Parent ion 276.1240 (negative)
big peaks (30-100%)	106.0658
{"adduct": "[M-H]-", "formula": "C15H19NO4", "smiles": "Cc1cc(NC(=O)C2CCOC(C)C2)ccc1C(=O)O", "instrument": "Bruker timsTOF Pro 2", "collision_energy": "60 eV", "ccs": "181.7"}
